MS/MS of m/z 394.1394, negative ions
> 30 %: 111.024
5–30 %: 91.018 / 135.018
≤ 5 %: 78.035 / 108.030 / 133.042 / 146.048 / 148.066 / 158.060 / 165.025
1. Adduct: [M-H]-
2. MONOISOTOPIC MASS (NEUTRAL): 395.1457
3. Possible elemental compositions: C19H20F3N3O3 (+2.5 ppm), C27H22ClN (+6.6 ppm), C14H29ClF2NO5P (+6.8 ppm), C19H23ClF5N (+7.0 ppm), C9H24F3N9OS2 (-7.7 ppm); 129 CHNOPSFCl formulas within 10 ppm
4. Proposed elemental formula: C19H20F3N3O3
5. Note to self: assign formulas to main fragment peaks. 91.018 C6H3O-
6. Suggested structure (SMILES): O=C(Nc1cccnc1OCC(F)F)N1CCC(Oc2ccc(F)cc2)CC1
7. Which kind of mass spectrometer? Bruker timsTOF Pro 2
8. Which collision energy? 60 eV
9. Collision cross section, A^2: 218.2
